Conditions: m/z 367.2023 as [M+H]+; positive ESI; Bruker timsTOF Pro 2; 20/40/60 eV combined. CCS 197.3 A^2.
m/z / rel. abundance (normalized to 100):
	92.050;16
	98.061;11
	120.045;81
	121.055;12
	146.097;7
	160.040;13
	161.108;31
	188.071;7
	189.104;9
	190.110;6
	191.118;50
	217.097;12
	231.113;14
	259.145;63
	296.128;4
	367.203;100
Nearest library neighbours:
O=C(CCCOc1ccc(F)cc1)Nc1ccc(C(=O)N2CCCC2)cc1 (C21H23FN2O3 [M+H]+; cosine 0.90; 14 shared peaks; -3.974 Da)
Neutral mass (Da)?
366.1943
Formula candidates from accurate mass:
C22H26N2O3 (+1.9 ppm), C13H31N6O2PS (-4.5 ppm), C15H31N2O6P (+8.3 ppm), C14H27FN4O6 (+9.7 ppm); 52 CHNOPSFCl formulas within 10 ppm
Deduce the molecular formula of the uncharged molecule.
C22H26N2O3
What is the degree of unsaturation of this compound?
11
Substructures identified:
amide; benzene ring; pyrrolidine
SMILES:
Cc1ccc(OCCCC(=O)Nc2ccc(C(=O)N3CCCC3)cc2)cc1
